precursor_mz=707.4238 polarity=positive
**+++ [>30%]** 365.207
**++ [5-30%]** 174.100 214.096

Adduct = [2M+Na]+
Formula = C18H26N6O
Fragments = 365.207 C18H26N6NaO+, 214.096 C10H13N3NaO+, 174.100 C8H13N3Na+
Rdbe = 9
Smiles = N1(C(=O)NCc2ccn(C3CCCC3)n2)CCC(n2cccn2)CC1
Name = N-[(1-cyclopentyl-1H-pyrazol-3-yl)methyl]-4-(1H-pyrazol-1-yl)piperidine-1-carboxamide
Instrument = Bruker timsTOF Pro 2
Collision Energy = 20/40/60 eV combined
Ccs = 260.2
